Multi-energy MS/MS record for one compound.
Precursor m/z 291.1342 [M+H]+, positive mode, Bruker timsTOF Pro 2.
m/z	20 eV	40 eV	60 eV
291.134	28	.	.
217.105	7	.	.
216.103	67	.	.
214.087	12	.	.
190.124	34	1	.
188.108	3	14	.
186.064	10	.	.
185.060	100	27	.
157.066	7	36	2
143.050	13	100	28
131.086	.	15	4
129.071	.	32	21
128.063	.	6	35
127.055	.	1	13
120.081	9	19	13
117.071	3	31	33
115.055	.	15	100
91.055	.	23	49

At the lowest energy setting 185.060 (C12H9O2+) is the base peak; at the highest, 115.055 (C9H7+) is.
{"formula": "C15H18N2O4", "smiles": "CN1C(=O)CCC(C(=O)NCC(=O)O)C1c1ccccc1"}
